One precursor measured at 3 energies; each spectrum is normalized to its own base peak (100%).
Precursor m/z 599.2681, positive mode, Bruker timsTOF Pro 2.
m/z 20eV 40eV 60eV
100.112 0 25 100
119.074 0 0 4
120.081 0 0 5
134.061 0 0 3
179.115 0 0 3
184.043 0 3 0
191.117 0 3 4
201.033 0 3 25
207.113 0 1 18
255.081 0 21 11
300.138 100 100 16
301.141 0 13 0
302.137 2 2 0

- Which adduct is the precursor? [2M+H]+
- Fragment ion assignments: 100.112 C6H14N+
- Which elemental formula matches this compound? C13H21N3O3S
- Deduced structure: C=C(C)CN(CC)C(=O)c1cc(S(=O)(=O)N(C)C)c[nH]1
